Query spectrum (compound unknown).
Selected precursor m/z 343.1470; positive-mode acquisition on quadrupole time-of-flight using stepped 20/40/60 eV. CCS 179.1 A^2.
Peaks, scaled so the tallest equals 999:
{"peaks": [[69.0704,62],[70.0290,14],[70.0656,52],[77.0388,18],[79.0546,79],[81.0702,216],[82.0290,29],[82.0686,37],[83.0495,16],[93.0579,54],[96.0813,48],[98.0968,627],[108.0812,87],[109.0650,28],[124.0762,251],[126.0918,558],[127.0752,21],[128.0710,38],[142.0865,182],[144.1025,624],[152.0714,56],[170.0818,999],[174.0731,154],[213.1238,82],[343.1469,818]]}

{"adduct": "[M+H]+", "formula": "C16H20F2N2O4", "smiles": "CC1CN(C(=O)NCCOc2ccc(F)cc2F)CCC1C(=O)O"}
